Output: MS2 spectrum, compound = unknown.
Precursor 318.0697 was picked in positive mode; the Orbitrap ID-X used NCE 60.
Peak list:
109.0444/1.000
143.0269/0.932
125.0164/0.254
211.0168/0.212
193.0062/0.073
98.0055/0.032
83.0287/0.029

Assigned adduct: [M+H]+. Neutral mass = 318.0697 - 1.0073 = 317.0624 Da.
formula_candidates=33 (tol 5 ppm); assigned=C15H12FN3O2S; error=-3.2 ppm; rdbe=11
Proposed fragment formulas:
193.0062 C8H5N2O2S+, loss of C7H8FN
125.0164 C5H5N2S+, loss of C10H8FNO2
109.0444 C7H6F+, loss of C8H7N3O2S; fluorobenzyl
Substructures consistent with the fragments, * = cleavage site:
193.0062 *C(=O)c1cnc2sc(C)cn2c1=O
109.0444 *Cc1ccc(F)cc1
Verdict: Cc1cn2c(=O)c(C(=O)NCc3ccc(F)cc3)cnc2s1 (formula C15H12FN3O2S).
